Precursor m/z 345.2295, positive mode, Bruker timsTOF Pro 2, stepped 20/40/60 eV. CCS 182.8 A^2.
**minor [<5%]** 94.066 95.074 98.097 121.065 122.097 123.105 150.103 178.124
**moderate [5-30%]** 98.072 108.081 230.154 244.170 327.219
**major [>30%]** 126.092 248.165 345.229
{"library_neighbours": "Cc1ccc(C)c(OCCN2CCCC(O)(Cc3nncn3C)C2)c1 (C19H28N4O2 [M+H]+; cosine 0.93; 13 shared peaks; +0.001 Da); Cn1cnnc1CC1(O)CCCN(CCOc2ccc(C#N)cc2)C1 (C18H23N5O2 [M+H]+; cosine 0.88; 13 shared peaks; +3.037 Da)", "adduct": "[M+H]+", "neutral_mass": "344.2212", "formula": "C19H28N4O2", "precursor_ion": "C19H29N4O2+", "fragments": "327.219 C19H27N4O+; 248.165 C15H22NO2+; 244.170 C16H22NO+; 126.092 C7H12NO+; 98.072 C4H8N3+", "name": "1-[2-(3-ethylphenoxy)ethyl]-3-[(4-methyl-4H-1,2,4-triazol-3-yl)methyl]piperidin-3-ol", "smiles": "c1c(CC)cccc1OCCN1CCCC(O)(Cc2nncn2C)C1"}
